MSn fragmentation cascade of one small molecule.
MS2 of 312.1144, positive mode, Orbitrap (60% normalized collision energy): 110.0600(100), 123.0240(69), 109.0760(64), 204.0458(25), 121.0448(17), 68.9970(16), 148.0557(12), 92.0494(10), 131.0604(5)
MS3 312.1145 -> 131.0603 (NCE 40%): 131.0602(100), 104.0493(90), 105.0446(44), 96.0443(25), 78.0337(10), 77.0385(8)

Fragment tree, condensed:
C17H15FN3O2+ -(C9H8FNO2)-> C8H7N2+
Fragmented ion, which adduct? [M+H]+. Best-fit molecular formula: C17H14FN3O2. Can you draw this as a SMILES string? c1ccnc(CNC(=O)Cc2cc(-c3ccccc3F)on2)c1.
